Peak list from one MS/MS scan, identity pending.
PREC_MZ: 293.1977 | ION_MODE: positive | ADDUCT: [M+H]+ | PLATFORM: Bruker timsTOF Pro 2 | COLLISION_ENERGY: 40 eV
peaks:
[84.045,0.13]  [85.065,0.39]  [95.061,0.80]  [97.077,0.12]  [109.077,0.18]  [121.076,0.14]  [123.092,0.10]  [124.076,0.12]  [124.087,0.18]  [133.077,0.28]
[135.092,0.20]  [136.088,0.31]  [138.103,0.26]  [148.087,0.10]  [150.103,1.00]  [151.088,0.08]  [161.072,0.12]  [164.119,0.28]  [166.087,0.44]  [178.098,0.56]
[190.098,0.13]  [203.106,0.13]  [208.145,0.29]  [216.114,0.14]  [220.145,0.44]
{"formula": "C15H24N4O2", "smiles": "CN1C(=O)CCC(NC2CCCOC2)C1c1ccnn1C"}
